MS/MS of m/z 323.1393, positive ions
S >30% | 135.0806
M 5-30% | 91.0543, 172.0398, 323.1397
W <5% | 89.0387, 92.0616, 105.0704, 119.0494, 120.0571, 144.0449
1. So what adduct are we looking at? [M+H]+
2. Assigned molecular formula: C19H18N2O3
3. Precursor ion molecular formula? C19H19N2O3+
4. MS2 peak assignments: 172.0398 C10H6NO2+; 135.0806 C9H11O+; 91.0543 C7H7+
5. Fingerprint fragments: 91.0543 = benzyl/tropylium
6. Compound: N-[(4-methoxy-3-methylphenyl)methyl]-1-oxo-1,2-dihydroisoquinoline-4-carboxamide
7. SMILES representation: COc1ccc(CNC(=O)c2c[nH]c(=O)c3ccccc23)cc1C
8. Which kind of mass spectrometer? Bruker timsTOF Pro 2
9. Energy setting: stepped 20/40/60 eV
10. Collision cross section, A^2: 183.9
